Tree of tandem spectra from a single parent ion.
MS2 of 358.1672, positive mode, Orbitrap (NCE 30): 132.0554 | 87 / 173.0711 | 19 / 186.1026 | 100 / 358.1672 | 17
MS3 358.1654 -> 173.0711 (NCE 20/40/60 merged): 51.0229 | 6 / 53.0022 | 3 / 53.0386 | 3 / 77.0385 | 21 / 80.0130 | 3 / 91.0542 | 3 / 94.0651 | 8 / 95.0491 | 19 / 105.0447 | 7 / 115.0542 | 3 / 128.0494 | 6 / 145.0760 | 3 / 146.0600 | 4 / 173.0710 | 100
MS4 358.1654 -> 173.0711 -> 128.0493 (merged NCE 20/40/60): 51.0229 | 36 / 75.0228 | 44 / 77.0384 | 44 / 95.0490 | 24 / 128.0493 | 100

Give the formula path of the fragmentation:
C21H20N5O+ -(C11H11N3)-> C10H9N2O+ -(CH3NO)-> C9H6N+
Ion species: [M+H]+. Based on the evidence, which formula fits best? C21H19N5O. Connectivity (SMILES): N#Cc1ccnc(N2CCC(n3nc(-c4ccccc4)ccc3=O)CC2)c1.
